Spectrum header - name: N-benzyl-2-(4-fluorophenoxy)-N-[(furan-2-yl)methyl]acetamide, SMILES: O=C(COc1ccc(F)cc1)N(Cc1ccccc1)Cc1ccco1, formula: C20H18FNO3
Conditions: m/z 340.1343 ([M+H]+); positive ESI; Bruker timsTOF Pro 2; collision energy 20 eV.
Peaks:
81.0336 <1000> [C5H5O+] 91.0545 <269> [C7H7+] 120.0812 <66> [C8H10N+] 244.1138 <156> [C15H15FNO+] 272.1084 <211> [C16H15FNO2+] 340.1345 <146> [C20H19FNO3+]
